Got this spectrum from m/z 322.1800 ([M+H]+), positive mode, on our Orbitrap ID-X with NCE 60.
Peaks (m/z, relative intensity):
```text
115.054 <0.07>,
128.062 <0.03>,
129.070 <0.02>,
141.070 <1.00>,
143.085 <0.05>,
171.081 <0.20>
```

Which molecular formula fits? C21H23NO2
Any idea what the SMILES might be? COc1ccc(CCNCc2c(OC)ccc3ccccc23)cc1
